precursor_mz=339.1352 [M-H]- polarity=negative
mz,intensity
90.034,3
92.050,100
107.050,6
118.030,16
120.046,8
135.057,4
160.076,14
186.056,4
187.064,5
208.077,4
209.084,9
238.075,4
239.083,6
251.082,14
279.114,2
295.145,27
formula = C19H20N2O4
fragments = 295.145 C18H19N2O2-; 118.030 C7H4NO-; 92.050 C6H6N-
neutral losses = CO2 (carbon dioxide) to 295.145
smiles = COc1ccc(C(NC(=O)c2ccc(C(=O)O)c(C)n2)C2CC2)cc1
instrument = Bruker timsTOF Pro 2
collision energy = 40 eV
ccs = 198.2
